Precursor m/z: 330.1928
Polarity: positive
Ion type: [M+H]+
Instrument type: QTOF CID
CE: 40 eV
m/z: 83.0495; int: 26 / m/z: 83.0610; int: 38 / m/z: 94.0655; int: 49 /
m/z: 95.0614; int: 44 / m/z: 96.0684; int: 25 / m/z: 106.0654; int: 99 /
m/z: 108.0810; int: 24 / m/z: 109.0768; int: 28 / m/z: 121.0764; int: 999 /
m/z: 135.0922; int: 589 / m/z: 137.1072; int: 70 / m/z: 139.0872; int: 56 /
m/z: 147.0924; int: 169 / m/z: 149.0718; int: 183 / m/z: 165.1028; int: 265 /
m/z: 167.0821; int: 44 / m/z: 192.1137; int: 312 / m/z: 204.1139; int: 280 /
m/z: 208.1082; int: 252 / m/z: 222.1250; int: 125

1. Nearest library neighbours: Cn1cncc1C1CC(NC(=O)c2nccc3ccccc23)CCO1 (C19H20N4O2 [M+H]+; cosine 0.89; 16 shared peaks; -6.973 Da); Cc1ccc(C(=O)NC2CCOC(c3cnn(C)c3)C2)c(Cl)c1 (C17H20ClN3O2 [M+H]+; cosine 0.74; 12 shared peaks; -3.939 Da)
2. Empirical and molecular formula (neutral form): C17H23N5O2
3. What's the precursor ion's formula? C17H24N5O2+
4. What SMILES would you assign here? CN(C)c1ccnc(C(=O)NC2CCOC(c3cncn3C)C2)c1
